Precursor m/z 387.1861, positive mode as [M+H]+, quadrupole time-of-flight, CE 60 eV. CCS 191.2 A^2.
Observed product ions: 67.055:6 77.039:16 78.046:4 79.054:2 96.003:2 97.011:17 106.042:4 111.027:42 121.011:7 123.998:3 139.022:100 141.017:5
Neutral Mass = 386.1776
Formula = C20H26N4O2S
Smiles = CCc1ccsc1C(=O)N1CCCC(N(Cc2cncnc2)C(C)=O)CC1
